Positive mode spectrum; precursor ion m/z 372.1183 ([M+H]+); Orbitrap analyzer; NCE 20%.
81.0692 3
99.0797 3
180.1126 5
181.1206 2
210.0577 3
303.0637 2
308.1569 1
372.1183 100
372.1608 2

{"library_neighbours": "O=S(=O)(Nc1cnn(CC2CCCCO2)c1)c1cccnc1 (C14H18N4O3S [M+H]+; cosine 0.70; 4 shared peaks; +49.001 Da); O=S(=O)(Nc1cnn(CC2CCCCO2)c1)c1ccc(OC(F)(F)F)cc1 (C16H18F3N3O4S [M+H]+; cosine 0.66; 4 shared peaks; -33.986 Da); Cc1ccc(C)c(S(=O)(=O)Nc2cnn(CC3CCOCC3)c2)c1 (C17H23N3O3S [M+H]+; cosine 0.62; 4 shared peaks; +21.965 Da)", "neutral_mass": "371.1115", "candidate_formulas": "C16H19F2N3O3S (-1.3 ppm), C12H26N3O4PS2 (+2.1 ppm), C22H17N3OS (+4.8 ppm); 56 CHNOPSFCl formulas within 5 ppm", "formula": "C16H19F2N3O3S", "smiles": "Fc1ccc(F)c(CS(=O)(=O)Nc2cnn(CC3CCCCO3)c2)c1"}
